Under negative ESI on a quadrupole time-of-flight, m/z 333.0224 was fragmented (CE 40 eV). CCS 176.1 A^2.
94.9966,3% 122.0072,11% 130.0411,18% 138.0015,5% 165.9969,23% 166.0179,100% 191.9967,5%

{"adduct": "[M-H]-", "formula": "C14H11ClN4O2S", "fragments": "191.9967 C8H3ClN3O-; 166.0179 C7H5ClN3-; 165.9969 C7H4NO2S-; 130.0411 C7H4N3-; 122.0072 C6H4NS-", "smiles": "c1(Cl)cccc2c(NC(=O)CNC(=O)c3ccsc3)n[nH]c12"}
